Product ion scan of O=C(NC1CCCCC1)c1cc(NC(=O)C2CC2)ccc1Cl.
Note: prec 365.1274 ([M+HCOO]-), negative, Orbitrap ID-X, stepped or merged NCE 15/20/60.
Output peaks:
strong (>30%): 319.1218
medium (5-30%): 158.0606 44.9978
